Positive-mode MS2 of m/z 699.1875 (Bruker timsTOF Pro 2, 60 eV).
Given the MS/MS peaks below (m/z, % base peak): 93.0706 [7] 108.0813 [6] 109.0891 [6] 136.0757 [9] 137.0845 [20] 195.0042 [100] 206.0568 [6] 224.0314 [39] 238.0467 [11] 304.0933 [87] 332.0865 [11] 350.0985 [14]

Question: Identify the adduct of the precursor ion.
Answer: [2M+H]+
Question: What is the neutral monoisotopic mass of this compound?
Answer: 349.0908
Question: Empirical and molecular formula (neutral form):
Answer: C13H17F2N3O4S
Question: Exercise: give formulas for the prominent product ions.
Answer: 136.0757 C8H10NO+; 108.0813 C7H10N+
Question: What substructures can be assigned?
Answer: carboxylic acid, sulfonamide, piperidine, pyrazole
Question: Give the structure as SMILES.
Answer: O=C(O)C1CC12CCN(S(=O)(=O)c1cnn(CC(F)F)c1)CC2
